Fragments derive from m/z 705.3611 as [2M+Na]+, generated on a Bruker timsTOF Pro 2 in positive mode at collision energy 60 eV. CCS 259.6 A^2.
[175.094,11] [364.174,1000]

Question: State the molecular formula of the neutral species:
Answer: C18H23N5O2
Question: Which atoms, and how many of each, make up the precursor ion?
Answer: C36H46N10NaO4+
Question: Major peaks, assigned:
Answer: 364.174 C18H23N5NaO2+
